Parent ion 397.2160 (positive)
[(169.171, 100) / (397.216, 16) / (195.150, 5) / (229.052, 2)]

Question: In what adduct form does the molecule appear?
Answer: [M+H]+
Question: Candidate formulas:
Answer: C22H34Cl2N2 (-3.0 ppm), C21H25FN6O (+3.4 ppm), C14H30FN6O4P (+9.4 ppm); 72 CHNOPSFCl formulas within 10 ppm
Question: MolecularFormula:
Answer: C21H25FN6O
Question: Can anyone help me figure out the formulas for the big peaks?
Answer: 195.150 C11H19N2O+, 169.171 C10H21N2+
Question: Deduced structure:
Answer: c1cc(F)c(C#N)c(-n2ccc(NC(=O)N3CCN(C4CCC4)CC(C)C3)n2)c1
Question: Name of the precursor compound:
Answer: N-[1-(2-cyano-3-fluorophenyl)-1H-pyrazol-3-yl]-4-cyclobutyl-6-methyl-1,4-diazepane-1-carboxamide
Question: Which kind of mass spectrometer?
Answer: Bruker timsTOF Pro 2
Question: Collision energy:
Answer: 20 eV
Question: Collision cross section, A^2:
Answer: 188.2
